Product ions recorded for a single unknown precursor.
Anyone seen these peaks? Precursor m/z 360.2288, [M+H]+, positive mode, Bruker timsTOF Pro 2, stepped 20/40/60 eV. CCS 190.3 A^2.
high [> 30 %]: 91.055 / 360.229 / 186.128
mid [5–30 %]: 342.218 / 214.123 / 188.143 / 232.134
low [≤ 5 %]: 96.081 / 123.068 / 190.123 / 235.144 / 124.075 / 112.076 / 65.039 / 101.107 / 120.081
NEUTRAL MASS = 359.2209
PRECURSOR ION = C20H30N3O3+
FRAGMENTS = 342.218 C20H28N3O2+, 232.134 C14H18NO2+, 214.123 C14H16NO+, 188.143 C13H18N+, 186.128 C13H16N+, 96.081 C6H10N+, 91.055 C7H7+
NEUTRAL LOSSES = H2O (water) to 342.218
DIAGNOSTIC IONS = 91.055 = benzyl/tropylium
FORMULA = C20H29N3O3
RDBE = 8
GROUPS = amide, lactam, alcohol, tertiary amine, benzene ring, piperidine, piperazine
SMILES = C(C(=O)N1CCNC(=O)C1(C)C)C1(O)CCCN(Cc2ccccc2)C1
